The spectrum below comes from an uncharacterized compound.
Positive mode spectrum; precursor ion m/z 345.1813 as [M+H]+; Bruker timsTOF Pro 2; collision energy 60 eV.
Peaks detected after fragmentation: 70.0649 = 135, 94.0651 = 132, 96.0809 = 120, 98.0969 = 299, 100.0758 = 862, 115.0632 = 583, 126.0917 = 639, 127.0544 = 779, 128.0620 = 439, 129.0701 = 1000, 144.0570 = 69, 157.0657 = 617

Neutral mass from [M+H]+: 345.1813 - 1.0073 = 344.1740 Da.
10 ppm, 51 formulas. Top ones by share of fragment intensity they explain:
C19H24N2O4 +1.2 ppm, 100%
C9H22F2N8O4 +2.4 ppm, 78%
C12H21FN8O3 +5.7 ppm, 86%
C17H21FN6O -6.0 ppm, 90%
Final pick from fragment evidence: C19H24N2O4, at +1.2 ppm, RDBE 9.
Proposed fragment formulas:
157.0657 C11H9O+, loss of C8H16N2O3
129.0701 C10H9+, loss of C9H16N2O4
127.0544 C10H7+, loss of C9H18N2O4
126.0917 C7H12NO+, loss of C12H13NO3
100.0758 C5H10NO+, loss of C14H15NO3; methylene-morpholinium
Output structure O=C(COc1ccc2ccccc2c1)NCC(O)CN1CCOCC1, formula C19H24N2O4.
Isomers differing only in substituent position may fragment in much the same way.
